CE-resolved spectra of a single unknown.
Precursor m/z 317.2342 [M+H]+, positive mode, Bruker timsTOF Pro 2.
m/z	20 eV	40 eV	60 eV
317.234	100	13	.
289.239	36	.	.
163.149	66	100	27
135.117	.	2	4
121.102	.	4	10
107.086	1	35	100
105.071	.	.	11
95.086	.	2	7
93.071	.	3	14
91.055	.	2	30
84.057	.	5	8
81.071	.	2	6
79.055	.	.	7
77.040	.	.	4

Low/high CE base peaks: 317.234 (C18H29N4O+) / 107.086 (C8H11+).
FRAGMENTS	289.239 C17H29N4+; 163.149 C12H19+; 121.102 C9H13+; 107.086 C8H11+
FORMULA	C18H28N4O
NAME	N,3,5-trimethyl-N-[(4-methyl-4H-1,2,4-triazol-3-yl)methyl]adamantane-1-carboxamide
SMILES	O=C(N(C)Cc1nncn1C)C12CC3CC(C)(CC(C)(C3)C1)C2
